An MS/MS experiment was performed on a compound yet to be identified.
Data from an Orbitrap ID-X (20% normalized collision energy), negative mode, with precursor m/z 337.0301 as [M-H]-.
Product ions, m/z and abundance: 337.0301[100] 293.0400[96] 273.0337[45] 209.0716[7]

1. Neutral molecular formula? C14H11FN2O5S
2. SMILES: NC(=O)c1ccccc1NS(=O)(=O)c1ccc(C(=O)O)cc1F
